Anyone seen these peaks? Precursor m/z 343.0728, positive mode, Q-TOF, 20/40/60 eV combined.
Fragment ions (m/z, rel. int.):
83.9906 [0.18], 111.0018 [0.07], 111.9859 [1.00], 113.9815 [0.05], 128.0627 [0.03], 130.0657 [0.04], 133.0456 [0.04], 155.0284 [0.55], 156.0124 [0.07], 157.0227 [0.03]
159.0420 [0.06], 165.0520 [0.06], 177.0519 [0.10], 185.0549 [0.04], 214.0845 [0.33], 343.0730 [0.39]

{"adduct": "[M+H]+", "neutral_mass": "342.0650", "precursor_ion": "C15H14F3N2O2S+", "fragments": "214.0845 C11H11F3N+, 177.0519 C8H8F3O+, 159.0420 C8H6F3+, 156.0124 C6H6NO2S+, 83.9906 C3H2NS+", "formula": "C15H13F3N2O2S", "rdbe": "9", "groups": "amide; benzene ring; morpholine; thiazole; trifluoromethyl", "smiles": "O1CCN(C(=O)c2cscn2)CC1c1ccc(C(F)(F)F)cc1"}
